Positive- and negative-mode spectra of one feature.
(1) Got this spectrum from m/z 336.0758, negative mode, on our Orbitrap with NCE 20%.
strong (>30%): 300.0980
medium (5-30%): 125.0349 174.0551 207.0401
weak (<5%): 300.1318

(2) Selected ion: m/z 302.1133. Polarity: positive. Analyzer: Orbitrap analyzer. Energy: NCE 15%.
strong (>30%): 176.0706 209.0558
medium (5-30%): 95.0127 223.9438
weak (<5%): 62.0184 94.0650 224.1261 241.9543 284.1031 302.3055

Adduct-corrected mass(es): 301.1064 from 336.0758 as [M+Cl]-, 301.1060 from 302.1133 as [M+H]+.
1. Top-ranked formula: C15H15N3O4
2. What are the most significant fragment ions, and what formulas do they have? from the [M+H]+ precursor, 209.0558 C9H9N2O4+; 176.0706 C10H10NO2+; 95.0127 C5H3O2+
3. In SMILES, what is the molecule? O=C(CCC(=O)Nc1ccccc1)NNC(=O)c1ccco1
